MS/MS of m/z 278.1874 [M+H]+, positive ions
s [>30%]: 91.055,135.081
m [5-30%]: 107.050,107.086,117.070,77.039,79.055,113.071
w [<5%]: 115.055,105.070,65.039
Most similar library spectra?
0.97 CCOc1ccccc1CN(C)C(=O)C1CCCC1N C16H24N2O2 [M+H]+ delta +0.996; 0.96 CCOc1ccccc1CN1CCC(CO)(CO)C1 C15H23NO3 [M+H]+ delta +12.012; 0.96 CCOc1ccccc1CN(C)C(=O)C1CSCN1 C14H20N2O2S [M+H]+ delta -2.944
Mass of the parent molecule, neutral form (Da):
277.1790
Chemical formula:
C15H23N3O2
Any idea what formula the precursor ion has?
C15H24N3O2+
Interpreted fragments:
135.081 C9H11O+; 117.070 C9H9+; 107.086 C8H11+; 107.050 C7H7O+; 91.055 C7H7+
Do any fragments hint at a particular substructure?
91.055 = benzyl/tropylium, 77.039 = phenyl
Record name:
1-(2-{[(2-ethoxyphenyl)methyl](methyl)amino}ethyl)imidazolidin-2-one
SMILES:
CCOc1ccccc1CN(C)CCN1CCNC1=O
MS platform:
Bruker timsTOF Pro 2
Energy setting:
40 eV
